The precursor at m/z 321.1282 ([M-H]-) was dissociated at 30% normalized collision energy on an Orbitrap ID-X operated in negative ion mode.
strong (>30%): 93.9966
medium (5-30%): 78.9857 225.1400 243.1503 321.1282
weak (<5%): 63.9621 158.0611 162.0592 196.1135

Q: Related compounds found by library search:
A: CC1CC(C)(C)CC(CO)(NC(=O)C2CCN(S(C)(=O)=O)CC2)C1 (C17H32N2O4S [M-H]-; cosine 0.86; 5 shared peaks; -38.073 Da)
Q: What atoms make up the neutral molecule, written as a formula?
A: C16H22N2O3S
Q: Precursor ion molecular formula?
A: C16H21N2O3S-
Q: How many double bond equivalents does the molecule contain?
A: 7
Q: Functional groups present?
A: amide, sulfonamide, benzene ring, piperidine
Q: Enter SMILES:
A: CS(=O)(=O)N1CCC(C(=O)NC2(c3ccccc3)CC2)CC1
